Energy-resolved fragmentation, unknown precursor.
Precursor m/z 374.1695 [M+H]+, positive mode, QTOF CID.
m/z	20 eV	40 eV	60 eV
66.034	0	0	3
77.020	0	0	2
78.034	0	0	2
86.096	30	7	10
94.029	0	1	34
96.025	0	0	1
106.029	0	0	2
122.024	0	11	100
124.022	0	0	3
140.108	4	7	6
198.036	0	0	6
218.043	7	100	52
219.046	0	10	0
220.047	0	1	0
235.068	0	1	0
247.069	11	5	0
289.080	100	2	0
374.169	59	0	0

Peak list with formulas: 289.080 C12H12F3N2O3+; 247.069 C10H10F3N2O2+; 218.043 C9H7F3NO2+; 94.029 C5H4NO+; 86.096 C5H12N+. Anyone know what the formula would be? C17H22F3N3O3. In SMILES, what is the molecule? CC(Oc1ncccc1C(=O)NCCC(=O)N1CCCCC1)C(F)(F)F.
